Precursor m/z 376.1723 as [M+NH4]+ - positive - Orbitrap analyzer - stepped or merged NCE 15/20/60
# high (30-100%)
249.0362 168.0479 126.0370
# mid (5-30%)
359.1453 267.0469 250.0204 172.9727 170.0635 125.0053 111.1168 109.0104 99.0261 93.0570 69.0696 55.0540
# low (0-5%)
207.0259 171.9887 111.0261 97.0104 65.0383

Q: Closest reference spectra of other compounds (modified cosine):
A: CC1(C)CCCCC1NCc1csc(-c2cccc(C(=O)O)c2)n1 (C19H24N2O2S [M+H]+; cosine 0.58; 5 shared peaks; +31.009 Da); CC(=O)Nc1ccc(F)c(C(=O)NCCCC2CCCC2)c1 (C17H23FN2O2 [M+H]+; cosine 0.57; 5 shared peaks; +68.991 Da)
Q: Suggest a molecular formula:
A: C16H26N2O3S2
Q: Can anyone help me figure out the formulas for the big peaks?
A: 249.0362 C8H13N2O3S2+; 172.9727 C6H5O2S2+; 170.0635 C8H12NOS+; 168.0479 C8H10NOS+; 126.0370 C6H8NS+; 111.1168 C8H15+; 109.0104 C6H5S+; 69.0696 C5H9+
Q: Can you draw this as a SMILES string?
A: CC(=O)NCCc1ccc(S(=O)(=O)NC2CCCCCCC2)s1
